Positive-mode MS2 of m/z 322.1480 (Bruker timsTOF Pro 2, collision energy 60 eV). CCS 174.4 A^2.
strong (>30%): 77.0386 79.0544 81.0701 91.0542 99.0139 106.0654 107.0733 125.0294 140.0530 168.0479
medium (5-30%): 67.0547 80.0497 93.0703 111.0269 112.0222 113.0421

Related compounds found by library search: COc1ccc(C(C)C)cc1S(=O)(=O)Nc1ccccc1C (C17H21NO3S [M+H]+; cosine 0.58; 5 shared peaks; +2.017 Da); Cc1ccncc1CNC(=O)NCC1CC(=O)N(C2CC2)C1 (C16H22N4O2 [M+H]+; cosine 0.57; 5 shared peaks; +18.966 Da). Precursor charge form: [M+H-NH3]+. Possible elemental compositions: C17H26N2O3S (+2.5 ppm), C16H31ClO3S (-2.9 ppm), C13H25F2N4O2P (-3.1 ppm), C18H19FN6 (+5.2 ppm), C18H27O4P (+7.6 ppm); 43 CHNOPSFCl formulas within 10 ppm. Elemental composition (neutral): C17H26N2O3S. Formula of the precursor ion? C17H24NO3S+. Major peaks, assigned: 168.0479 C8H10NOS+; 125.0294 C6H7NS+; 107.0733 C7H9N+. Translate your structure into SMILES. CCc1sc(NC(=O)CCCC2CCOCC2)c(C(N)=O)c1C. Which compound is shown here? 5-ethyl-4-methyl-2-[4-(oxan-4-yl)butanamido]thiophene-3-carboxamide.
